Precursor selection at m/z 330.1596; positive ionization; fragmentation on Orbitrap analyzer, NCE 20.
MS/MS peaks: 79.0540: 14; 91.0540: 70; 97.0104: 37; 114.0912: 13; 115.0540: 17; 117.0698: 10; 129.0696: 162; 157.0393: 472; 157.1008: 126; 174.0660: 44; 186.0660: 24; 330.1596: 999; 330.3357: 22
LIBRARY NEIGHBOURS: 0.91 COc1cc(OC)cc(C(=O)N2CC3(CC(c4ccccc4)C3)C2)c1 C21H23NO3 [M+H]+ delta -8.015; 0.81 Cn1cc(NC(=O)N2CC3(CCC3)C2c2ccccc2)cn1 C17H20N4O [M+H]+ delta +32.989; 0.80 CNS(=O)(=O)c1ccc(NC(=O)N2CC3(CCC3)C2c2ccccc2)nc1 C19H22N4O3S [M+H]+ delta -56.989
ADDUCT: [M+H]+
FORMULA: C21H19N3O
FRAGMENTS: 157.1008 C12H13+; 157.0393 C9H5N2O+; 129.0696 C10H9+
GROUPS: amide; benzene ring
SMILES: O=C(c1ccc2nccnc2c1)N1CC2(CC(c3ccccc3)C2)C1
